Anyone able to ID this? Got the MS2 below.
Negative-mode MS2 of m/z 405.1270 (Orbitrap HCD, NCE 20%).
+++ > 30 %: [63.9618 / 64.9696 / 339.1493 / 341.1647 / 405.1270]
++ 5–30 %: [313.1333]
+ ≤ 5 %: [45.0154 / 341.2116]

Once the [M-H]- adduct is accounted for, M = 405.1270 + 1.0073 = 406.1343 Da.
Mass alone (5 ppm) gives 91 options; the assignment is C23H22N2O3S, error -2.1 ppm, RDBE 14.
What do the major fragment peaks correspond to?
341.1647 C23H21N2O-, loss of sulfur dioxide (O2S)
339.1493 C23H19N2O-, loss of H2O2S
313.1333 C21H17N2O-, loss of C2H4O2S
64.9696 HO2S-, loss of C23H20N2O
63.9618 O2S-, loss of C23H21N2O
Correct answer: O=C(Nc1ccc(N2CCCCS2(=O)=O)cc1)c1ccc(-c2ccccc2)cc1 with formula C23H22N2O3S
